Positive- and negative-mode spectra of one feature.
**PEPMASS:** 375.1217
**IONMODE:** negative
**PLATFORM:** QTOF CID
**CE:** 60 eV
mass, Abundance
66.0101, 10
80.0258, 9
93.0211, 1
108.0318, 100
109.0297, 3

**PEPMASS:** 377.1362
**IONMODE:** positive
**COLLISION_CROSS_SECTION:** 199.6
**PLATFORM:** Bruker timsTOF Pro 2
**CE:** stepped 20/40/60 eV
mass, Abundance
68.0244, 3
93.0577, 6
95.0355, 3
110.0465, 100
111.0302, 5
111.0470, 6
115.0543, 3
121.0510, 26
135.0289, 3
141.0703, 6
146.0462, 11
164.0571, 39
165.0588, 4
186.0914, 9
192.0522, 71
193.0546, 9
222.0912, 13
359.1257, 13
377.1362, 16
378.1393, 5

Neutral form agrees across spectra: 376.1290 from 375.1217 as [M-H]-, 376.1289 from 377.1362 as [M+H]+.
Q: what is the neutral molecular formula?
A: C19H16N6O3
Q: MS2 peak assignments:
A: from the [M-H]- precursor, 108.0318 C3H2N5-; 66.0101 C2N3-
Q: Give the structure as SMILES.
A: c1nnc(-c2noc(CCC(=O)Nc3ccc(Oc4ccccc4)cc3)n2)[nH]1
